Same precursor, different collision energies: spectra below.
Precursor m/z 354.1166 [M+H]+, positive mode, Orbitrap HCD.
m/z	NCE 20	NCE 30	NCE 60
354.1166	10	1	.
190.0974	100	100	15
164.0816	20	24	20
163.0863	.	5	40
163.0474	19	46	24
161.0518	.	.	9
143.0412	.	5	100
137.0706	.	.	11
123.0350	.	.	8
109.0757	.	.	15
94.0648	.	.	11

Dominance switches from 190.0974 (C10H12N3O+) to 143.0412 (C6H5F2N2+) across the collision energy range.
Formula: C15H14F3N5O2
Smiles: Cc1ccc(-c2noc(C(C)n3ccc(C(F)(F)F)n3)n2)c(=O)n1C
